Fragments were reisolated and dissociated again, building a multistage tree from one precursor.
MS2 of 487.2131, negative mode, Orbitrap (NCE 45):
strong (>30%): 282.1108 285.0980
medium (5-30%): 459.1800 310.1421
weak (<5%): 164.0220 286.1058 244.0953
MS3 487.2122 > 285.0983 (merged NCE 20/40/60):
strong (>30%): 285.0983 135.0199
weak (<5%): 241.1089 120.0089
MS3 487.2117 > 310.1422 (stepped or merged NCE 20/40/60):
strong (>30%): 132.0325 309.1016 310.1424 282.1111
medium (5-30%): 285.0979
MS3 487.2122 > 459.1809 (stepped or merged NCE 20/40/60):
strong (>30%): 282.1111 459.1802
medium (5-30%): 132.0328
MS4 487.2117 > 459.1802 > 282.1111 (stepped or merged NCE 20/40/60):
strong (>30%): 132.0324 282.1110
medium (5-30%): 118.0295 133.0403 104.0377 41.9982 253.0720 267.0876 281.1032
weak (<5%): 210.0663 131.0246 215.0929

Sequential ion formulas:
C23H31N6O4S- -(C2H4)-> C21H27N6O4S-
Identify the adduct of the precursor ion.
[M-H]-
Best-fit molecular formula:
C23H32N6O4S
Class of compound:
Benzenesulfonamides
Report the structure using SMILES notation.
CCCc1nc(C)c2c(=O)nc(-c3cc(S(=O)(=O)N4CCN(CC)CC4)ccc3OCC)[nH]n12
